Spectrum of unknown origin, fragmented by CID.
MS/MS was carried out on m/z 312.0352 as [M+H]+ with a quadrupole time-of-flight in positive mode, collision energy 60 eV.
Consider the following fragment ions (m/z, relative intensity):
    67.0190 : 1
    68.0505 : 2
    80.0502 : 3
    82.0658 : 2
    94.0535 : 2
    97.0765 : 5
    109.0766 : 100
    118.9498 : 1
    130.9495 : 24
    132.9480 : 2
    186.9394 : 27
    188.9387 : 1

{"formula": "C12H14BrN3O2", "name": "5-bromo-N-[(1,5-dimethyl-1H-pyrazol-4-yl)methyl]-3-methylfuran-2-carboxamide", "smiles": "Cc1cc(Br)oc1C(=O)NCc1cnn(C)c1C"}
